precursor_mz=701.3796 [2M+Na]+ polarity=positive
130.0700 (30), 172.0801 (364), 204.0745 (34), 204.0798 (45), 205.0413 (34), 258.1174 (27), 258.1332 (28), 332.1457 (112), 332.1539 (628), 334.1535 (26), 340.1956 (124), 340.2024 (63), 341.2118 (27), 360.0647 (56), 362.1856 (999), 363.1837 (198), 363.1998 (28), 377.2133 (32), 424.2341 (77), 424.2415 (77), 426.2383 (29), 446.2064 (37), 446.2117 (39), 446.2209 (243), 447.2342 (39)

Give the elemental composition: C20H25N3O2. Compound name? N-cyclohexyl-N-(cyclopropylmethyl)-3-(5-methyl-1,3,4-oxadiazol-2-yl)benzamide. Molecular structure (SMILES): Cc1nnc(-c2cccc(C(=O)N(CC3CC3)C3CCCCC3)c2)o1. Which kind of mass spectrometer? Bruker timsTOF Pro 2. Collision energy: stepped 20/40/60 eV. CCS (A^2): 271.4.
